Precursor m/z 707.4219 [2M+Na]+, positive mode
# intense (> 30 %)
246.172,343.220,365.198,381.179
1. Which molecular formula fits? C18H26N6O
2. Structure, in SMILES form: CCN(CC)CC(=O)N1CCN(c2nc(N)c3ccccc3n2)CC1
3. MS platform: Bruker timsTOF Pro 2
4. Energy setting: 20 eV
5. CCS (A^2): 255.7
